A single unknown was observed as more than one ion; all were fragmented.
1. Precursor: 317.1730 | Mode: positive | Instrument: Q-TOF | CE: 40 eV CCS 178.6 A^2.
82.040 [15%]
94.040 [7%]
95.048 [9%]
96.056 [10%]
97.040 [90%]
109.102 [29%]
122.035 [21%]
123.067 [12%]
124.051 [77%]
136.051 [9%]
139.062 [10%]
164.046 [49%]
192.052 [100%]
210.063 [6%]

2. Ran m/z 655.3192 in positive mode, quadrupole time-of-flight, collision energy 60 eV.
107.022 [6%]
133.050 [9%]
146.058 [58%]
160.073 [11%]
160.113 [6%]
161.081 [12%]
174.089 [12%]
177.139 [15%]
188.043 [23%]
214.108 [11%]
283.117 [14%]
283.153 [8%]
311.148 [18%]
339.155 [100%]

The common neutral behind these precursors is 316.1657 from 317.1730 as [M+H]+, 316.1650 from 655.3192 as [2M+Na]+.
formula	C15H20N6O2
fragments	from the [M+H]+ precursor, 192.052 C7H6N5O2+, 124.051 C5H6N3O+, 122.035 C5H4N3O+, 109.102 C8H13+, 97.040 C4H5N2O+
smiles	N(CCC1=CCCCC1)C(=O)c1cn(Cc2noc(C)n2)nn1
